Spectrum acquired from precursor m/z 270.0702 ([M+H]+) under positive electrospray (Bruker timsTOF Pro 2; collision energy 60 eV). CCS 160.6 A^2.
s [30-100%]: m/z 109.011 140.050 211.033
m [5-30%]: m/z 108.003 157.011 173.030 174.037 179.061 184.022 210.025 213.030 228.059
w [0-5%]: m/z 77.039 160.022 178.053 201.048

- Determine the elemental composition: C14H11N3OS
- Translate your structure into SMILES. CC(=O)Nc1ccc(-c2nc3ccccc3s2)cn1
- Molecule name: N-[5-(1,3-benzothiazol-2-yl)pyridin-2-yl]acetamide
